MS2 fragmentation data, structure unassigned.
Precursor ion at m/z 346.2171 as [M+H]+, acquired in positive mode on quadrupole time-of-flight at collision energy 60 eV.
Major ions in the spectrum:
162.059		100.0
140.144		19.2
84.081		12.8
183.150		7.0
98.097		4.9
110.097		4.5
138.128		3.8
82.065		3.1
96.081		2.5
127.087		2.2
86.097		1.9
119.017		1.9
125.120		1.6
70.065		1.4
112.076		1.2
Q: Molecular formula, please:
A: C16H31N3O3S
Q: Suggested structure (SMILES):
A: CC(C)CN1CCC(NC(=O)CN(C)C2CCS(=O)(=O)C2)CC1
